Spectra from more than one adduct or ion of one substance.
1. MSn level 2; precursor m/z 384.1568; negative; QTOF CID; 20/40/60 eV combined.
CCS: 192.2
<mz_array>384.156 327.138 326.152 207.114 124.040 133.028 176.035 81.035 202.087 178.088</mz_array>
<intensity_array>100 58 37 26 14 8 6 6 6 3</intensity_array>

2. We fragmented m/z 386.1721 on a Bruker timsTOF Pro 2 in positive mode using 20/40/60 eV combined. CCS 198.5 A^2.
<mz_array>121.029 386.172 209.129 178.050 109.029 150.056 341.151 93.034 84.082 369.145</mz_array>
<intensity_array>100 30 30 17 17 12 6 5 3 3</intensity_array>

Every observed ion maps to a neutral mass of 385.1641 from 384.1568 as [M-H]-; 385.1648 from 386.1721 as [M+H]+.
{"formula": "C20H23N3O5", "fragments": "from the [M-H]- precursor, 327.138 C18H19N2O4-; 326.152 C18H20N3O3-; 207.114 C11H15N2O2-; 133.028 C8H5O2-; 124.040 C6H6NO2-", "smiles": "Cc1occc1C(=O)NC1CCN(C(=O)c2ccccc2OCC(N)=O)CC1"}
